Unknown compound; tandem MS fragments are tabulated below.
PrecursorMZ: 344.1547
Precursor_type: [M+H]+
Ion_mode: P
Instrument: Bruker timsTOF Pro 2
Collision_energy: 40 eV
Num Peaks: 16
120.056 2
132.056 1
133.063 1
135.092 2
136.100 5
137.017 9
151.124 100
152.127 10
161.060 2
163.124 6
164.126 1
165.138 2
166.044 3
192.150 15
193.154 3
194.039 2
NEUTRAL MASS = 343.1467
FRAGMENTS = 192.150 C11H18N3+, 163.124 C10H15N2+, 151.124 C9H15N2+, 137.017 C6H5N2S+, 136.100 C8H12N2+
FORMULA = C17H21N5OS
GROUPS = tertiary amine; thiophene; imidazole
SMILES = CC(C)c1nc2c(n1C)CCN(Cc1nc(-c3ccsc3)no1)C2
